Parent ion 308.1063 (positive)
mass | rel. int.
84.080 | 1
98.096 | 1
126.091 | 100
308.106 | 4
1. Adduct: [M+H]+
2. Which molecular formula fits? C14H17N3O3S
3. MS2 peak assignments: 126.091 C7H12NO+
4. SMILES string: Cc1occc1-c1nnc(SCC2CCCN(C)C2=O)o1
5. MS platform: Orbitrap ID-X
6. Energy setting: NCE 20%
